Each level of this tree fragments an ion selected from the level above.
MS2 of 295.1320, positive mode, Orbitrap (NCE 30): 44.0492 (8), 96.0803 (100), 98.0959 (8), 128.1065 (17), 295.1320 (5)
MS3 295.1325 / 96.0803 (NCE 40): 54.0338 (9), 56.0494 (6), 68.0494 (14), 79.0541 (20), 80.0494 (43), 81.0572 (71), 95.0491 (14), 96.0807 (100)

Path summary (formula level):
C14H20ClN4O+, minus C8H10ClN3O gives C6H10N+
ADDUCT	[M+H]+
FORMULA	C14H19ClN4O
SMILES	COCC1(CNc2nc(C)c(C#N)cc2Cl)CCCN1
